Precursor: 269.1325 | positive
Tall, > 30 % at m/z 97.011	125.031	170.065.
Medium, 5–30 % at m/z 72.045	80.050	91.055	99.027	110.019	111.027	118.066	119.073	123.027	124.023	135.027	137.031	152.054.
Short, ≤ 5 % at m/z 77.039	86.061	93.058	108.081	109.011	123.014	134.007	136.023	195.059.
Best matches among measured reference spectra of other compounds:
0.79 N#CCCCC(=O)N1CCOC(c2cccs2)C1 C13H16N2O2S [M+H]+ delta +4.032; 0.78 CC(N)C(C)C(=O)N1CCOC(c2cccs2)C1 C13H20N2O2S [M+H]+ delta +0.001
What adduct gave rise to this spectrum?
[M+H]+
What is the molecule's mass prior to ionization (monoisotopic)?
268.1245
Identify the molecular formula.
C13H20N2O2S
Fragmentation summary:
170.065 C8H12NOS+, 125.031 C6H7NS+, 97.011 C5H5S+
How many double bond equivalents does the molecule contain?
5
Functional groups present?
urea, morpholine, thiophene
Identify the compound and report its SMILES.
N1(C(=O)NC(C)(C)C)CCOC(c2cccs2)C1
Instrument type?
Bruker timsTOF Pro 2
CE:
40 eV
CCS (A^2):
159.6
